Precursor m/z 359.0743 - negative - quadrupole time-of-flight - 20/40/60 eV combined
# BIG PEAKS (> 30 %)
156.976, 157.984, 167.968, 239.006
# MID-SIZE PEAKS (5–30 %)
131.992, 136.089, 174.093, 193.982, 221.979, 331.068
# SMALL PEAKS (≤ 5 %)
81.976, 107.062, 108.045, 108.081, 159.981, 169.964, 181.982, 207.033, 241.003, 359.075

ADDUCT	[M-H]-
FORMULA	C17H17ClN4OS
NAME	N-{2-[3-(but-3-yn-1-yl)-3H-diazirin-3-yl]ethyl}-3-(5-chloro-1,3-benzothiazol-2-yl)propanamide
SMILES	C#CCCC1(CCNC(=O)CCc2nc3cc(Cl)ccc3s2)N=N1
